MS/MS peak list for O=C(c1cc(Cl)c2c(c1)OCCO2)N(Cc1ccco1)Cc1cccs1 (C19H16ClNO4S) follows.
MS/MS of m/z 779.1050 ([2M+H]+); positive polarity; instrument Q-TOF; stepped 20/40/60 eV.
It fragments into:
strong (>30%): 390.0563 [C19H17ClNO4S+] 197.0006 [C9H6ClO3+]
medium (5-30%): 97.0110 [C5H5S+] 81.0335 [C5H5O+] 226.0277
